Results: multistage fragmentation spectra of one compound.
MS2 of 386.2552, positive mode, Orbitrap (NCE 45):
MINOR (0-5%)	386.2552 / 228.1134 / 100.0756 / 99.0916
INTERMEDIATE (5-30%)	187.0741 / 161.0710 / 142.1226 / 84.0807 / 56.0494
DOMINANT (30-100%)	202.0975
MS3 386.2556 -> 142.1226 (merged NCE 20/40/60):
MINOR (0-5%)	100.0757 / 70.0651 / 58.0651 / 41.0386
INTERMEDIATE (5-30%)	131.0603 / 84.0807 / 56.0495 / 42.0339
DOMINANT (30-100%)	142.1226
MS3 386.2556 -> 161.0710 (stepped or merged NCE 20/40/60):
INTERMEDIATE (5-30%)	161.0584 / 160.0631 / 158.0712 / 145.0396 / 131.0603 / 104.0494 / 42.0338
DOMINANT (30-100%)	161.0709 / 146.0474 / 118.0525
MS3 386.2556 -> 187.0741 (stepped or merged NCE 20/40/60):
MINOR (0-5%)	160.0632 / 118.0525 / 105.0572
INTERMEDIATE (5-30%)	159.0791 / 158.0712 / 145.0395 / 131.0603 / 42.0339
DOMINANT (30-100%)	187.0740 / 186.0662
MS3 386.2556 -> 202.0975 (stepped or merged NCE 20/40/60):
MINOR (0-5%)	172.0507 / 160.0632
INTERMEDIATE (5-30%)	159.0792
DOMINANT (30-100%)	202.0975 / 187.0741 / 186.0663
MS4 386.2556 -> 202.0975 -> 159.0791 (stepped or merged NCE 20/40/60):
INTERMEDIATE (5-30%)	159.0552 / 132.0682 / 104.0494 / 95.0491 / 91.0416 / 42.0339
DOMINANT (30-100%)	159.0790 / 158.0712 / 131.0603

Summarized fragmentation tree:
C21H32N5O2+ -(C13H16N4O)-> C8H16NO+
C21H32N5O2+ -(C12H23N3O)-> C9H9N2O+
C21H32N5O2+ -(C11H23N2O)-> C10H9N3O+
C21H32N5O2+ -(C10H20N2O)-> C11H12N3O+ -(C2H3O)-> C9H9N3+
Adduct	[M+H]+
Formula	C21H31N5O2
Smiles	COc1cccc2ncnc(N3CCN(CC4CN(C(C)C)CCO4)CC3)c12
